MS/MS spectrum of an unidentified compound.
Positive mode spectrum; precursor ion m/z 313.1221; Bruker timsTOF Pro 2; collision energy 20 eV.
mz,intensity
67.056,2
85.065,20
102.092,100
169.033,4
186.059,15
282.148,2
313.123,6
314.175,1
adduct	[M+H]+
fragments	186.059 C8H12NO2S+; 169.033 C8H9O2S+; 102.092 C5H12NO+; 85.065 C5H9O+
formula	C14H20N2O4S
smiles	CS(=O)(=O)c1ccc(CNC(=O)NCC2CCCO2)cc1
